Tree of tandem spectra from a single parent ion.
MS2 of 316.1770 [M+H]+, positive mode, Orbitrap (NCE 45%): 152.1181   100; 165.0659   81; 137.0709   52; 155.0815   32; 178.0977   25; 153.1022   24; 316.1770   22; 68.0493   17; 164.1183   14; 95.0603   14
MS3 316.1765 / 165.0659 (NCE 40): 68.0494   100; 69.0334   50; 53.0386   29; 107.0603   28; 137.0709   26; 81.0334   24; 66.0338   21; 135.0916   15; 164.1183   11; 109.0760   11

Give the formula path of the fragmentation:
C16H22N5O2+, minus C8H13N3 gives C8H9N2O2+
- Neutral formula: C16H21N5O2
- SMILES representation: Cc1cnn(CC2CN(C(=O)Cn3cnc(C)c(C)c3=O)C2)c1
- Library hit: 5,6-dimethyl-3-(2-{3-[(4-methyl-1H-pyrazol-1-yl)methyl]azetidin-1-yl}-2-oxoethyl)-3,4-dihydropyrimidin-4-one
